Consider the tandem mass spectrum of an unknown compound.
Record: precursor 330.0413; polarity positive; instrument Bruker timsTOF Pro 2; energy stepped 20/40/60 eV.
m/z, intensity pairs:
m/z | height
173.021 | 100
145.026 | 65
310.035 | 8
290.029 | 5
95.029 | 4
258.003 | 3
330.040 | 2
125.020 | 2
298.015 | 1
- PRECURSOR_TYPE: [M+H]+
- Predicted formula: C14H10F3NO3S
- Name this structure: methyl 5-[2-(trifluoromethyl)benzamido]thiophene-3-carboxylate
- SMILES: COC(=O)c1csc(NC(=O)c2ccccc2C(F)(F)F)c1
